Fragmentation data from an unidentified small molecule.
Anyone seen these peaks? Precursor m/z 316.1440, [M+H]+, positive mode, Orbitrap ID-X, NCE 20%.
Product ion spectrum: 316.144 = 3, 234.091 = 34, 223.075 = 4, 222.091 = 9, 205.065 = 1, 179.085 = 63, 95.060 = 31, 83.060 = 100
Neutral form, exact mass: 315.1365. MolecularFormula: C12H21N5O3S. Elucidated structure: S(C)(=O)(=O)N1CCCN(C(=O)NCc2cn[nH]c2C)CC1.
